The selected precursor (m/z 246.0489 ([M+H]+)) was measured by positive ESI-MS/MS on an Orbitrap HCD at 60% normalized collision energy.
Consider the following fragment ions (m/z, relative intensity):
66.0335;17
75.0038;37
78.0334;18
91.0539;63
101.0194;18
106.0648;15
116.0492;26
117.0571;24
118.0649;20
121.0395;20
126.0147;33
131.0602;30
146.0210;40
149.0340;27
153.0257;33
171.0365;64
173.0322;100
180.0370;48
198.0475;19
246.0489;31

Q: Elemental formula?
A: C9H6F3N3O2
Q: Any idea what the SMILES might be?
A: Cc1cc(C(F)(F)F)n2nc(C(=O)O)cc2n1
